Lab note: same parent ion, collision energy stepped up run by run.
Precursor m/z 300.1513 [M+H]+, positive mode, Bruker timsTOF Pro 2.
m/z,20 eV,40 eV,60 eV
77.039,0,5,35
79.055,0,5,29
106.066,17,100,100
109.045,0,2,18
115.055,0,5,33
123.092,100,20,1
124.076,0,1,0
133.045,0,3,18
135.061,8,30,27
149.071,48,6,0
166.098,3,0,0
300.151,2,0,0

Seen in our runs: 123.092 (C7H11N2+) tops the low-energy scan, 106.066 (C7H8N+) tops the high-energy scan.
Question: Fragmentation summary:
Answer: 149.071 C8H9N2O+, 135.061 C9H8F+, 133.045 C9H6F+, 123.092 C7H11N2+, 115.055 C9H7+, 109.045 C7H6F+, 106.066 C7H8N+, 77.039 C6H5+
Question: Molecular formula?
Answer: C17H18FN3O
Question: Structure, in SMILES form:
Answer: Cc1ccc(CNC(=O)NC2CCc3ccc(F)cc32)nc1
Question: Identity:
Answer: 3-(6-fluoro-2,3-dihydro-1H-inden-1-yl)-1-[(5-methylpyridin-2-yl)methyl]urea
